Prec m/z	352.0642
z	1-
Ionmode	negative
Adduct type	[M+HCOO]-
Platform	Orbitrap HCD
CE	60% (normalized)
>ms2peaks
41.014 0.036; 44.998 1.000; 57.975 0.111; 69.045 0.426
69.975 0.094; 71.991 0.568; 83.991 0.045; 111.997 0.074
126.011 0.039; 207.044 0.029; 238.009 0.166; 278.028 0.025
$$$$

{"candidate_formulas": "C13H14ClN5S (+0.5 ppm), C15H11F2NO4 (+1.2 ppm), C10H21Cl2FNO2P (-3.6 ppm); 30 CHNOPSFCl formulas within 5 ppm", "formula": "C13H14ClN5S", "precursor_ion": "C14H15ClN5O2S-", "groups": "aniline nitrogen, nitrile, thioether, benzene ring, aryl chloride", "smiles": "CCn1c(CNc2ccc(Cl)cc2)nnc1SCC#N"}
